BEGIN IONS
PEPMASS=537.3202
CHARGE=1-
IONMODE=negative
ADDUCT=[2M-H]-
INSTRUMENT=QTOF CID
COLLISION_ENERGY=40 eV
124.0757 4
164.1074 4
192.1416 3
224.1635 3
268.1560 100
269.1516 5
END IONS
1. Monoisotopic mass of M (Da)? 269.1627
2. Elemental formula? C14H23NO4
3. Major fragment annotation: 224.1635 C13H22NO2-; 164.1074 C10H14NO-; 124.0757 C7H10NO-
4. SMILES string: COCCC1(C(=O)N2CCC(C(=O)O)CC2)CCC1
